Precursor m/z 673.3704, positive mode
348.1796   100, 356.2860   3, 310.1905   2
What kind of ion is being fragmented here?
[2M+Na]+
Based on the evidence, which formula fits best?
C18H23N5O
Formula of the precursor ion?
C36H46N10NaO2+
Total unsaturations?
10
Instrument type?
Bruker timsTOF Pro 2
Energy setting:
stepped 20/40/60 eV
CCS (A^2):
269.8
